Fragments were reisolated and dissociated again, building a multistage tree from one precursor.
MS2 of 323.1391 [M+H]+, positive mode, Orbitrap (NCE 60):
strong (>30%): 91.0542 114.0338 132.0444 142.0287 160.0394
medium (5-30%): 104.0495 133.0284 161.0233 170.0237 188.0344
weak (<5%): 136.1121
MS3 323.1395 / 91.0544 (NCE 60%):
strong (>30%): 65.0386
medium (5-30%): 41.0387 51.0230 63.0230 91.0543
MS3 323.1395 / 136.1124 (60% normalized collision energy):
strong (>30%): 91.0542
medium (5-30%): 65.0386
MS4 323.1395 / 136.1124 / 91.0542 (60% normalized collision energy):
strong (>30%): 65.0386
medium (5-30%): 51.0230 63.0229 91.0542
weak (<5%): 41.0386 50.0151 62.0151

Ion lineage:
C19H19N2O3+, minus C12H12N2O3 gives C7H7+
C19H19N2O3+, minus C10H5NO3 gives C9H14N+, minus C2H7N gives C7H7+
{"formula": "C19H18N2O3", "class": "Hydroxycinnamic acids and derivatives", "smiles": "N#CC(=Cc1ccc(O)c(O)c1)C(=O)NCCCc1ccccc1", "name": "TYRPHOSTIN AG 555"}
